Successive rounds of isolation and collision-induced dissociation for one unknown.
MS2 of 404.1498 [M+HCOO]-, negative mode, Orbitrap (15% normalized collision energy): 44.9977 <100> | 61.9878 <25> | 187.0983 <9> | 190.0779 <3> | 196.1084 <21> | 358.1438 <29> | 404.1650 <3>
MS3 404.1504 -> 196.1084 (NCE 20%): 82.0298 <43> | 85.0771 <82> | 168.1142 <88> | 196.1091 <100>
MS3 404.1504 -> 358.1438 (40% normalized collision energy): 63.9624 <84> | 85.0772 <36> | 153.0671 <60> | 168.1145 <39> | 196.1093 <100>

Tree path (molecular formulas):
C16H26N3O7S- -(C7H12O5S)-> C9H14N3O2-
C16H26N3O7S- -(CH2O2)-> C15H24N3O5S-
Question: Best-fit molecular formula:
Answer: C15H25N3O5S
Question: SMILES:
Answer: O=C(NC1CC1)C(=O)N1CCN(S(=O)(=O)CC2CCCCO2)CC1
